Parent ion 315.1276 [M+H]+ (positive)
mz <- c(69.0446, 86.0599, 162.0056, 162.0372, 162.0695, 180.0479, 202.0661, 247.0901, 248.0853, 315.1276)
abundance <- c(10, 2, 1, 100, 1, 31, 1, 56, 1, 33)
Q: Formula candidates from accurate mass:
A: C16H18N4OS (+0.6 ppm), C11H21F2N2O4P (-1.2 ppm), C14H20FN2O3P (+2.4 ppm), C10H21Cl2FN6 (+4.6 ppm), C15H22O5S (+4.9 ppm); 22 CHNOPSFCl formulas within 5 ppm
Q: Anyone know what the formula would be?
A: C16H18N4OS
Q: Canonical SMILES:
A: c1cn(CCNC(=O)CC(c2ccsc2)n2cccc2)cn1
Q: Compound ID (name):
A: EiM08-39310
Q: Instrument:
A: Orbitrap ID-X
Q: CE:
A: NCE 20
